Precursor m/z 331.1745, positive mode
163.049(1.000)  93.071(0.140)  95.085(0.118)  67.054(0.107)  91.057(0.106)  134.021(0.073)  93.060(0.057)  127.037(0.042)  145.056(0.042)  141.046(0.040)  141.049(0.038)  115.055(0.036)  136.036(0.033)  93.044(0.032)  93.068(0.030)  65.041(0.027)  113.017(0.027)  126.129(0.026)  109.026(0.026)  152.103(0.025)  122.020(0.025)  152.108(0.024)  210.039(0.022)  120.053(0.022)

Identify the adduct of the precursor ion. [M+H-H2O]+. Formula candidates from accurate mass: C17H27ClF2N2O (-0.6 ppm), C10H21FN10O3 (-1.2 ppm), C15H23F3N4O2 (+1.4 ppm), C18H25FN4S (-1.7 ppm), C17H24N4O4 (-5.6 ppm); 43 CHNOPSFCl formulas within 10 ppm. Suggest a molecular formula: C15H23F3N4O2. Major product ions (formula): 163.049 C6H6F3N2+; 95.085 C7H11+; 67.054 C5H7+. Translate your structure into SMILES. CN(CC1CCCCC1O)C(=O)NCc1cn(C)nc1C(F)(F)F. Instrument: Bruker timsTOF Pro 2. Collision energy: 60 eV. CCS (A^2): 172.0.
